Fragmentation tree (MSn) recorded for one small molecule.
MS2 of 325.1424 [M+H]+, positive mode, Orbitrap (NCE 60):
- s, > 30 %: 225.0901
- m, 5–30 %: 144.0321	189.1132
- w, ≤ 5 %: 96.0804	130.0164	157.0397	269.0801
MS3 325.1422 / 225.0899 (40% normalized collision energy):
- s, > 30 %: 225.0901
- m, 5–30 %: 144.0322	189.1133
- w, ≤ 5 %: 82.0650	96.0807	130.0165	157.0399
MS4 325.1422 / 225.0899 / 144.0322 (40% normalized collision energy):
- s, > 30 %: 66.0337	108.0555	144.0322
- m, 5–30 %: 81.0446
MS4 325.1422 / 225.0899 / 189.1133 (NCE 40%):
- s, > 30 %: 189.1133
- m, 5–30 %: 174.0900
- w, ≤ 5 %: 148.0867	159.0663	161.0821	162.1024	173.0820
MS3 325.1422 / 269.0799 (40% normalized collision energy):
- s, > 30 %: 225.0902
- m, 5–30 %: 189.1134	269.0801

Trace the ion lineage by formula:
C15H22ClN4O2+, minus C5H8O2 gives C10H14ClN4+, minus C5H7N gives C5H7ClN3+
C15H22ClN4O2+, minus C5H8O2 gives C10H14ClN4+, minus ClH gives C10H13N4+
C15H22ClN4O2+, minus C4H8 gives C11H14ClN4O2+
Q: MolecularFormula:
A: C15H21ClN4O2
Q: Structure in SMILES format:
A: O=C(OC(C)(C)C)N1C2CCC1CN(c1ccnc(Cl)n1)C2
